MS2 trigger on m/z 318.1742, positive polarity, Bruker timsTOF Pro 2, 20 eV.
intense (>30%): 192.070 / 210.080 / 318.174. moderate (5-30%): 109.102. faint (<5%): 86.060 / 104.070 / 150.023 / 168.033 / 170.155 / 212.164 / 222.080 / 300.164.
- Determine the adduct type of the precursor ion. [M+H]+
- Formula, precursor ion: C15H28NO4S+
- Annotated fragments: 210.080 C7H16NO4S+; 192.070 C7H14NO3S+; 109.102 C8H13+; 86.060 C4H8NO+
- What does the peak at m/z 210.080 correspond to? C7H16NO4S+
- m/z 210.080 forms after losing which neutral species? C8H12
- Formula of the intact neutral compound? C15H27NO4S
- Anyone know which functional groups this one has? amide, morpholine
- Putative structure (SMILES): CC(C)S(=O)(=O)CC(=O)N1CCOC2(CCCCCC2)C1
- Chemical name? 1-{1-oxa-4-azaspiro[5.6]dodecan-4-yl}-2-(propane-2-sulfonyl)ethan-1-one
